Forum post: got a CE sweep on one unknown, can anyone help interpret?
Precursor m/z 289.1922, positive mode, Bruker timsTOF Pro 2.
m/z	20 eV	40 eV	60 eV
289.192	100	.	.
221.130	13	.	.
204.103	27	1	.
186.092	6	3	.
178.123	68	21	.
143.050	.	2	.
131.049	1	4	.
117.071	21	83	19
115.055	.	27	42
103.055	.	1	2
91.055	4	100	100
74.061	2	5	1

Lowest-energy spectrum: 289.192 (C17H25N2O2+) on top. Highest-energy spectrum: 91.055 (C7H7+) on top.
Adduct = [M+H]+
Fragments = 221.130 C12H17N2O2+; 204.103 C12H14NO2+; 178.123 C11H16NO+; 117.071 C9H9+; 115.055 C9H7+; 91.055 C7H7+
Formula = C17H24N2O2
Smiles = CC(NC(=O)N1CCOC(Cc2ccccc2)C1)C1CC1
